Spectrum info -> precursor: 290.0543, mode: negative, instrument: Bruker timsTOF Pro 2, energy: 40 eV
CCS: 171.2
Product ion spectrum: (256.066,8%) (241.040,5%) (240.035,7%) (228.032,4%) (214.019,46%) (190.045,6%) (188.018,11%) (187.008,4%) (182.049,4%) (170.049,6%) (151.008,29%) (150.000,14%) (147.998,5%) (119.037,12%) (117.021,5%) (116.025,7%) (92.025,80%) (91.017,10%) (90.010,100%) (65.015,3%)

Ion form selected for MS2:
[M-H]-
Which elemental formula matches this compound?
C12H13N5S2
SMILES:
CCCc1nc(CSc2ncc(C#N)c(N)n2)cs1
